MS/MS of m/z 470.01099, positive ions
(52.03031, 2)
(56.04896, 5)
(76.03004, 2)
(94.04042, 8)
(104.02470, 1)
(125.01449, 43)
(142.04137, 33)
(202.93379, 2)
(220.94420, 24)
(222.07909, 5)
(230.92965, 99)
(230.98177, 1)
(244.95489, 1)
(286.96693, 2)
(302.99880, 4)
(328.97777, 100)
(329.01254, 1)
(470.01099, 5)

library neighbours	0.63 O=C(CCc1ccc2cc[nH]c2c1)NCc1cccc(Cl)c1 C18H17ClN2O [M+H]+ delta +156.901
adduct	[M+H]+
formula	C18H17ClIN3O2
smiles	CC(CC(=O)NCc1ccc(Cl)cc1)=NNC(=O)c1cccc(I)c1
instrument	Orbitrap ID-X
collision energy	stepped or merged NCE 15/20/60
